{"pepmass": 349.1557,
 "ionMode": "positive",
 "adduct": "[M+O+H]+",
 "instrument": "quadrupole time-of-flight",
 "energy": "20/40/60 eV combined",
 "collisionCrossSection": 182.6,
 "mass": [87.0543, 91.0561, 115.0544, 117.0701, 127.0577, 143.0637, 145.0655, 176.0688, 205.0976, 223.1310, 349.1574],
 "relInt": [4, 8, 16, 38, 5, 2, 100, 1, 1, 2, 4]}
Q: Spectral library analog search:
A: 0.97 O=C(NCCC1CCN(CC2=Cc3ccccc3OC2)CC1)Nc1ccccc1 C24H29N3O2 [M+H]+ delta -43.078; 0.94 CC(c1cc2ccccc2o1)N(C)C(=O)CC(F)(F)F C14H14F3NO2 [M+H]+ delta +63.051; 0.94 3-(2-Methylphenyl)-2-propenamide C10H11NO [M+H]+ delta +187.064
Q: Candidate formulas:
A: C10H25FN4O5S (+1.6 ppm), C21H20N2O2 (+3.1 ppm), C13H24F4N2OS (-3.1 ppm), C8H22F2N8O2S (-5.8 ppm), C10H20N8O5 (-6.5 ppm); 51 CHNOPSFCl formulas within 10 ppm
Q: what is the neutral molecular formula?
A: C21H20N2O2
Q: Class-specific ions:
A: 91.0561 = benzyl/tropylium
Q: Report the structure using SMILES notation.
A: c1cccc(N(C(=O)c2oc(C)nc2C)C2Cc3ccccc3C2)c1
